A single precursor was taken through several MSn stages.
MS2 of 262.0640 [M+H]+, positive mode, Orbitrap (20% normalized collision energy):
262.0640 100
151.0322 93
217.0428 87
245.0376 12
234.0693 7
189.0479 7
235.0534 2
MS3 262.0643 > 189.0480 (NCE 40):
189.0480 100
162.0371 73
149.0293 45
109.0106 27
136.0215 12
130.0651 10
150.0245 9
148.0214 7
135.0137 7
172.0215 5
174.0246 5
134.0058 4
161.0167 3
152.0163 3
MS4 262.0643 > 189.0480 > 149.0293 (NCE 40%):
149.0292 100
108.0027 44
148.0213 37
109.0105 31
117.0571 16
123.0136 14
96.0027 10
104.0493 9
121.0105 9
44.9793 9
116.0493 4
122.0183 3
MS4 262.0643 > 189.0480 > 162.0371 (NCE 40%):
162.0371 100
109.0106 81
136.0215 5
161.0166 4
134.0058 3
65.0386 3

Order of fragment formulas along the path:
C12H12N3O2S+ -(C2H3NO2)-> C10H9N2S+ -(C2H2N)-> C8H7NS+
C12H12N3O2S+ -(C2H3NO2)-> C10H9N2S+ -(CHN)-> C9H8NS+
formula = C12H11N3O2S
smiles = O=C1CCC(Nc2nc3ccccc3s2)C(=O)N1
